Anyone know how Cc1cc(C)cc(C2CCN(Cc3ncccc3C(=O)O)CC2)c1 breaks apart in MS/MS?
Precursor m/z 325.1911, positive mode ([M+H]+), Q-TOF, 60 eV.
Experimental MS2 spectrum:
> 30 % | 91.0548 [C7H7+] 129.0702 [C10H9+] 131.0860 [C10H11+] 144.0939 [C11H12+]
5–30 % | 70.0660 [C4H8N+] 80.0507 [C5H6N+] 92.0503 [C6H6N+] 93.0573 [C6H7N+] 94.0656 [C6H8N+] 105.0701 [C8H9+] 108.0448 [C6H6NO+] 115.0548 [C9H7+] 116.0626 [C9H8+] 119.0864 [C9H11+] 128.0627 [C10H8+] 136.0398 [C7H6NO2+] 143.0858 [C11H11+] 159.1175 [C12H15+]
≤ 5 % | 157.1024 [C12H13+] 202.1593 [C14H20N+]
